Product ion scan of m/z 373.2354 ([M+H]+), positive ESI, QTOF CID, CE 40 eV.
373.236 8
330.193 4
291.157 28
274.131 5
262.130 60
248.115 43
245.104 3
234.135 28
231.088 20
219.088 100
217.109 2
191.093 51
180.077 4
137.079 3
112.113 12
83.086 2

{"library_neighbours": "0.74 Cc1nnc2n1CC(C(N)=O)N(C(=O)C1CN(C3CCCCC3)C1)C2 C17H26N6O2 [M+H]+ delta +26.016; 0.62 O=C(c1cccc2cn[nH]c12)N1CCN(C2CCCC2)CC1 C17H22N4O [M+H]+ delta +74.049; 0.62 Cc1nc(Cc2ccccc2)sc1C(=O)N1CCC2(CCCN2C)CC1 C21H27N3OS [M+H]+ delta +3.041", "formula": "C19H28N6O2", "precursor_ion": "C19H29N6O2+", "fragments": "262.130 C12H16N5O2+; 219.088 C10H11N4O2+; 191.093 C9H11N4O+", "groups": "amide, lactam, secondary amine, piperazine, pyrimidine", "name": "1-cyclohexyl-5-oxo-N-[2-(piperazin-1-yl)pyrimidin-5-yl]pyrrolidine-3-carboxamide", "smiles": "c1(N2CCNCC2)ncc(NC(=O)C2CC(=O)N(C3CCCCC3)C2)cn1"}
